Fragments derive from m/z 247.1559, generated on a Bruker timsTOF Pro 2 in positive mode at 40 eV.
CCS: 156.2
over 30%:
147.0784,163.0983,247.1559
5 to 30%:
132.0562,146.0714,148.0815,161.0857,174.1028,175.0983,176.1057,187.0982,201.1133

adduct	[M+H]+
formula	C13H18N4O
precursor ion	C13H19N4O+
fragments	201.1133 C11H13N4+, 187.0982 C10H11N4+, 175.0983 C9H11N4+, 174.1028 C10H12N3+, 163.0983 C8H11N4+, 146.0714 C8H8N3+, 132.0562 C7H6N3+
smiles	Cc1nn(C)c2nccc(NCC3CCCO3)c12
